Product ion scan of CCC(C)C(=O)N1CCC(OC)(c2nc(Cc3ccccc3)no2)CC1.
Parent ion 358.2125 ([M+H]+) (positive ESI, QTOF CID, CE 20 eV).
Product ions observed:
166.1235	3
198.1498	9
213.1027	2
242.1297	100
274.1553	71
326.1868	15
358.2133	46
CCS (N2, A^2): 187.3
